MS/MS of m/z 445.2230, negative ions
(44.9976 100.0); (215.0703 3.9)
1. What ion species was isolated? [M+HCOO]-
2. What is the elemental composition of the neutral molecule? C24H32O5
3. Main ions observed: 215.0703 C13H11O3-
4. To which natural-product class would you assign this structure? Terpenoids / Steroids / Bufadienolides
5. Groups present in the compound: alcohol, epoxide, steroid-type tetracycle
6. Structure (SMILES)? CC12CCC(O)CC1CCC1C2CCC2(C)C(c3ccc(=O)oc3)C(O)C3OC132
7. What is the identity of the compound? Desacetylcinobufagin
8. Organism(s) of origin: Bufo bufo, Bufo gargarizans
9. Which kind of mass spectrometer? Orbitrap ID-X
10. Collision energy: NCE 60%
